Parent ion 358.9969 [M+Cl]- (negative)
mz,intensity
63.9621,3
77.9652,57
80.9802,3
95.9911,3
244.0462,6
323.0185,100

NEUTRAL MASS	324.0272
FORMULA	C10H16N2O4S3
PRECURSOR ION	C10H16ClN2O4S3-
FRAGMENTS	323.0185 C10H15N2O4S3-; 244.0462 C10H14NO2S2-; 77.9652 NO2S-
NEUTRAL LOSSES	ClH (hydrogen chloride) to 323.0185
RDBE	4
GROUPS	sulfone; secondary amine; sulfonamide; thiophene
SMILES	CCNC1CC(C)S(=O)(=O)c2sc(S(N)(=O)=O)cc21
NAME	dorzolamide
INSTRUMENT	Orbitrap ID-X, MSn scans merged into one pseudo-MS2
COLLISION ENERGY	merged NCE 15/20/40/60
